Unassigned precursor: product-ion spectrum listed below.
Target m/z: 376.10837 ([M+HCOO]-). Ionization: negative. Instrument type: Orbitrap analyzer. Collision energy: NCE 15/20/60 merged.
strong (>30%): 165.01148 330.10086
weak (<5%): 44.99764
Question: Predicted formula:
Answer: C15H17N5O2S
Question: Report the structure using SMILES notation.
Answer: CCn1nccc1C(=O)NCCn1c(C)nc2sccc2c1=O
